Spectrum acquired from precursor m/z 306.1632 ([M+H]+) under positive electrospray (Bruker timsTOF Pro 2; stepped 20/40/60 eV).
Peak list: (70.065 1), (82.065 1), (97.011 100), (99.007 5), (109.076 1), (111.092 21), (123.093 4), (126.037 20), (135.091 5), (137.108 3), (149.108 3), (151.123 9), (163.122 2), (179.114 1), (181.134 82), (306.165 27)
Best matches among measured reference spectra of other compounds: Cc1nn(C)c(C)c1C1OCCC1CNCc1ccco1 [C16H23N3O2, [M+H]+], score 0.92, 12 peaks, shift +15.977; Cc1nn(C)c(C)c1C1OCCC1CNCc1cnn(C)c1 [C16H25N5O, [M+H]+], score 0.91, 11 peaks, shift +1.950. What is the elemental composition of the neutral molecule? C16H23N3OS. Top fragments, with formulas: 181.134 C10H17N2O+; 111.092 C6H11N2+; 97.011 C5H5S+. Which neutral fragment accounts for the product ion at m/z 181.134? C6H7NS. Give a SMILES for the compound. C1CC(CNCc2ccsc2)C(c2c(C)nn(C)c2C)O1.
